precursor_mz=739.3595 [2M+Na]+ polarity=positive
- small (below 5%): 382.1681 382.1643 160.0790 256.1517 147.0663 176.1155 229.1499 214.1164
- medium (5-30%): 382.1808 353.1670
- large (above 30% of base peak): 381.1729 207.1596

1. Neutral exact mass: 358.1841
2. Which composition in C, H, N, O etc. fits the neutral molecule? C14H21F3N8
3. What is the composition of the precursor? C28H42F6N16Na+
4. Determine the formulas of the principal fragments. 207.1596 C11H19N4+
5. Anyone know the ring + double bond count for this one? 7
6. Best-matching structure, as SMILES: CC(C)c1nc(C2CCCCN2Cc2nnnn2CC(F)(F)F)n[nH]1
7. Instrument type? Bruker timsTOF Pro 2
8. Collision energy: 20/40/60 eV combined
9. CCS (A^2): 256.2
